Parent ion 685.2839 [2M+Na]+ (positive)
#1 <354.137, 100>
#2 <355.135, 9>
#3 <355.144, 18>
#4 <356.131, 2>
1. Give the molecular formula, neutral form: C16H21N5OS
2. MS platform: Bruker timsTOF Pro 2
3. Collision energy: 40 eV
4. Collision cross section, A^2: 249.7
